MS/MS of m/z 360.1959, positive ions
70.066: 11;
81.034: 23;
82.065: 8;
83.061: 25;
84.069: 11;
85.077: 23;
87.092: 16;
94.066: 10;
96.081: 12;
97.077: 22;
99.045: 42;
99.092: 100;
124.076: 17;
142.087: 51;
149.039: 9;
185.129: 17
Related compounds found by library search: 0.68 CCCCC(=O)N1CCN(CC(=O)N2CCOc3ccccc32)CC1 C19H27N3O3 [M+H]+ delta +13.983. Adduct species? [M+H]+. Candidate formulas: C15H27FN5O2P (0.0 ppm), C16H29N3O4S (+2.1 ppm), C18H30ClNO4 (+6.4 ppm), C15H32F2NO2PS (+7.5 ppm), C15H28F3NO5 (-9.3 ppm); 50 CHNOPSFCl formulas within 10 ppm. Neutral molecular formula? C16H29N3O4S. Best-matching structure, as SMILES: CN(C1CCCCC1)S(=O)(=O)N1CCN(CC2(C(=O)O)CC2)CC1. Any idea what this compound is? 1-({4-[cyclohexyl(methyl)sulfamoyl]piperazin-1-yl}methyl)cyclopropane-1-carboxylic acid. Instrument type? Bruker timsTOF Pro 2. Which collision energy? 60 eV. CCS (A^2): 189.3.
